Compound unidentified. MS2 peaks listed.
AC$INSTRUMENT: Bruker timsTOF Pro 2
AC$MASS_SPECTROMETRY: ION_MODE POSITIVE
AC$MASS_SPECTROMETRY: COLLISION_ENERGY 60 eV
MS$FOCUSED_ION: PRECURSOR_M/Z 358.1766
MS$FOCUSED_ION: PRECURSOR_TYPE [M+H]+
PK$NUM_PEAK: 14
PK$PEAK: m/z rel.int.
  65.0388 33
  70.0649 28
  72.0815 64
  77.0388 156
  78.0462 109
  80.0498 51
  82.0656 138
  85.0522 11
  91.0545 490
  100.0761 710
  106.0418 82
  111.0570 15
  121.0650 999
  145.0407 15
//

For [M+H]+ the neutral molecule weighs 358.1766 - 1.0073 = 357.1693.
55 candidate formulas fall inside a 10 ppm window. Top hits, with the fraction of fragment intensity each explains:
C12H23N9O2S -0.6 ppm, 100%
C19H23N3O4 +1.3 ppm, 100%
C16H24FN3O5 -1.9 ppm, 100%
C17H28NO5P -3.3 ppm, 100%
C14H24ClN7O2 +3.7 ppm, 100%
Coverage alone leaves C19H23N3O4 and C12H23N9O2S tied. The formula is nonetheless C19H23N3O4 (+1.3 ppm, RDBE 10).
Which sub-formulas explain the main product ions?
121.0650 C8H9O+, loss of C11H15N3O3
106.0418 C5H4N3+, loss of C14H20O4
100.0761 C5H10NO+, loss of C14H14N2O3; methylene-morpholinium
91.0545 C7H7+, loss of C12H17N3O4; benzyl/tropylium
82.0656 C5H8N+, loss of C14H16N2O4
78.0462 C6H6+, loss of C13H18N3O4
77.0388 C6H5+, loss of C13H19N3O4; phenyl
Fragment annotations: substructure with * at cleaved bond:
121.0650 *Cc1cccc(OC)c1
100.0761 *C1C(C)OCCN1*
91.0545 *Cc1cccc(*)c1
78.0462 *c1cccc(*)c1
Result: 1-[(2R,3S)-3-(3-cyclopropyl-1,2,4-oxadiazol-5-yl)-2-methylmorpholin-4-yl]-2-(3-methoxyphenyl)ethan-1-one | C19H23N3O4 | COc1cccc(CC(=O)N2CCOC(C)C2c2nc(C3CC3)no2)c1
